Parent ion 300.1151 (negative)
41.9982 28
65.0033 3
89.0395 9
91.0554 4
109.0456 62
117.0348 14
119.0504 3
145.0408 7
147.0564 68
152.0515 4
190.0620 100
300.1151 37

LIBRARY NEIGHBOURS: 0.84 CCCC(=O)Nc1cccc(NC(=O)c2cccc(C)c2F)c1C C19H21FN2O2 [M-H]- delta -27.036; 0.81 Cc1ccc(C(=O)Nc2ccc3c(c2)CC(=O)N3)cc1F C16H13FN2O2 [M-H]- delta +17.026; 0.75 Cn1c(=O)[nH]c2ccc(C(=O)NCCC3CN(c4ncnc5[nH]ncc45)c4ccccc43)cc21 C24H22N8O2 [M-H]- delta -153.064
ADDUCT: [M-H]-
FORMULA: C16H16FN3O2
SMILES: O=C(Cc1cccc(F)c1)NC1CCc2n[nH]c(=O)cc2C1
INSTRUMENT: Orbitrap ID-X, MSn scans merged into one pseudo-MS2
COLLISION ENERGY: merged NCE 20/30/40/60
